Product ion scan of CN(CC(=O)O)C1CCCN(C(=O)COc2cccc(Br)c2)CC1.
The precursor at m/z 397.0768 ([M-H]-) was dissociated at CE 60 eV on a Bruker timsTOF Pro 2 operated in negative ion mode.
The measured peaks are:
{78.919, 1.000}, {170.945, 0.690}, {172.949, 0.106}, {185.130, 0.191}
CCS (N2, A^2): 185.8
